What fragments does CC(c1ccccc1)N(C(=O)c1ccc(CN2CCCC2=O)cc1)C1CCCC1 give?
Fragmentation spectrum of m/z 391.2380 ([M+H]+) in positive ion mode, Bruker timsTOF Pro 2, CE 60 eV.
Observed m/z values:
106.065 -> I=1.00 = C7H8N+
105.070 -> I=0.84 = C8H9+
134.060 -> I=0.61 = C8H8NO+
91.054 -> I=0.24 = C7H7+
202.087 -> I=0.18 = C12H12NO2+
79.054 -> I=0.15 = C6H7+
77.039 -> I=0.15 = C6H5+
103.054 -> I=0.11 = C8H7+
98.060 -> I=0.10 = C5H8NO+
174.092 -> I=0.06 = C11H12NO+
116.050 -> I=0.04 = C8H6N+
70.065 -> I=0.03 = C4H8N+
118.041 -> I=0.03 = C8H6O+
89.038 -> I=0.03 = C7H5+
174.128 -> I=0.03 = C12H16N+
84.081 -> I=0.02 = C5H10N+
90.046 -> I=0.02 = C7H6+
Collision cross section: 202.7
